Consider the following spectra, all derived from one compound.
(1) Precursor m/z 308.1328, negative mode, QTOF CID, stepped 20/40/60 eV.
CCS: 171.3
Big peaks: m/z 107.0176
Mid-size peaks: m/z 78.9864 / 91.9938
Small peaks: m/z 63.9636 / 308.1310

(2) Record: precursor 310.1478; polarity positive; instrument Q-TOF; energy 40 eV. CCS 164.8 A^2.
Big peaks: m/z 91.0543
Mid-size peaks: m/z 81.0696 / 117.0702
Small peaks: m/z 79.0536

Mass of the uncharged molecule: 309.1401 from 308.1328 as [M-H]-; 309.1405 from 310.1478 as [M+H]+.
{"formula": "C16H23NO3S", "fragments": "from the [M+H]+ precursor, 117.0702 C9H9+, 91.0543 C7H7+, 81.0696 C6H9+", "smiles": "CC(C(=O)NC1CCCCC1c1ccccc1)S(C)(=O)=O"}
